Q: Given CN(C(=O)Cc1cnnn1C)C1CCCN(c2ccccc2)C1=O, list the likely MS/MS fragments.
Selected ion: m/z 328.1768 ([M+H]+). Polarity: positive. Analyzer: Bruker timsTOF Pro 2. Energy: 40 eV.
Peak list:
BIG PEAKS (30-100%) | 124.0511 [C5H6N3O+],146.0967 [C10H12N+]
MID-SIZE PEAKS (5-30%) | 84.0811 [C5H10N+],96.0449 [C5H6NO+],125.0719 [C6H9N2O+],187.1235 [C12H15N2+]
SMALL PEAKS (0-5%) | 126.0793,127.0865 [C6H11N2O+],144.0805 [C10H10N+],174.0913 [C11H12NO+],205.1340 [C12H17N2O+],300.1711
